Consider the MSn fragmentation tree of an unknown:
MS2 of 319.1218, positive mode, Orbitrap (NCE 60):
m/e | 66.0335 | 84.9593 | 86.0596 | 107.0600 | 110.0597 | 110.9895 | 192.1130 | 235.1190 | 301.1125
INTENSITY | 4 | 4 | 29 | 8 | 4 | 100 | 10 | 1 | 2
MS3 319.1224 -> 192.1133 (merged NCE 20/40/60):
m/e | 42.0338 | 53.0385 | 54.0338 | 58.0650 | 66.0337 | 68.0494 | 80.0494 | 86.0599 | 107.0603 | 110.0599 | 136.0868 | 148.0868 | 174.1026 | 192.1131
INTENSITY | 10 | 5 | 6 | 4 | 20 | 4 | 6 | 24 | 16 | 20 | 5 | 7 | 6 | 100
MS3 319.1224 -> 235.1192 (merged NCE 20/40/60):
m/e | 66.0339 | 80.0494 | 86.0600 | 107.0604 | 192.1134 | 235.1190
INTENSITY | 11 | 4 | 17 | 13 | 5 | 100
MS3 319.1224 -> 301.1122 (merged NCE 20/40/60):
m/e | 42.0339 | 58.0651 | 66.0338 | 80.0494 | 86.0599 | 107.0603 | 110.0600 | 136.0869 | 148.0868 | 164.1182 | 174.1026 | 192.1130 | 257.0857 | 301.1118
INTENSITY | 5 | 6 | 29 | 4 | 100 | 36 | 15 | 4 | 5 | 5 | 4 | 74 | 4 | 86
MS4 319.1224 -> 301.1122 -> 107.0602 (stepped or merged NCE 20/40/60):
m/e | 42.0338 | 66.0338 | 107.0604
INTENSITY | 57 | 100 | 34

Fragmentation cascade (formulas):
C15H19N4O2S+ -(C5H5NOS)-> C10H14N3O+
C15H19N4O2S+ -(C4H4S)-> C11H15N4O2+
C15H19N4O2S+ -(H2O)-> C15H17N4OS+ -(C9H10N2OS)-> C6H7N2+
{"adduct": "[M+H]+", "formula": "C15H18N4O2S", "smiles": "Cc1cc(N2CCOCC2)nc(CNC(=O)c2cccs2)n1"}
